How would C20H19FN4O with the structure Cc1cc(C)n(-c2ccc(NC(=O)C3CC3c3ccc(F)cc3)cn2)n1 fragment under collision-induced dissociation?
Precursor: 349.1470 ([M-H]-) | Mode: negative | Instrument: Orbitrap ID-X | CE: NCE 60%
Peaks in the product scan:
S (> 30 %): 133.045 [C9H6F-],135.061 [C9H8F-],172.075 [C9H8N4-],187.098 [C10H11N4-]
